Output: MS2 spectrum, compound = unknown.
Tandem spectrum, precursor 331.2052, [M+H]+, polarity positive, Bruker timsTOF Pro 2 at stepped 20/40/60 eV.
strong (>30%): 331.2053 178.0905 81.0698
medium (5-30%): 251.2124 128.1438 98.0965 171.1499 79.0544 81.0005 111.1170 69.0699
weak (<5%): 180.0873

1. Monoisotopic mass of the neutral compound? 330.1977
2. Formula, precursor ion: C16H31N2O3S+
3. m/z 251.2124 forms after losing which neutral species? CH4O2S
4. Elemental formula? C16H30N2O3S
5. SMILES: CC1CCCCC1CNC(=O)NC1CCCC(S(C)(=O)=O)C1
6. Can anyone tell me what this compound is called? 1-(3-methanesulfonylcyclohexyl)-3-[(2-methylcyclohexyl)methyl]urea
